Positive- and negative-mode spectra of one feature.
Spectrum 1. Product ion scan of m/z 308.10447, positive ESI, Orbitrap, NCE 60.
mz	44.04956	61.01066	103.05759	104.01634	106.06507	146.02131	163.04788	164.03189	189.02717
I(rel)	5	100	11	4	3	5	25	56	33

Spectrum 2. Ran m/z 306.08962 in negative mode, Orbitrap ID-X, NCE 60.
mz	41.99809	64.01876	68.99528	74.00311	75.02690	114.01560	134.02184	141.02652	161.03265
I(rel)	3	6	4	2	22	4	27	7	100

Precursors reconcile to 307.0972 from 308.10447 as [M+H]+, 307.0969 from 306.08962 as [M-H]-.
Anyone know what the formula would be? C12H16F3N3OS
Annotate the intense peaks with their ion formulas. from the [M+H]+ precursor, 189.02717 C7H4F3N2O+; 163.04788 C6H6F3N2+; 146.02131 C6H3F3N+; 103.05759 C5H11S+; 61.01066 C2H5S+
Candidate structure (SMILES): CC(C)SCCNC(=O)Nc1cc(C(F)(F)F)ccn1
Identity: 3-[2-(propan-2-ylsulfanyl)ethyl]-1-[4-(trifluoromethyl)pyridin-2-yl]urea
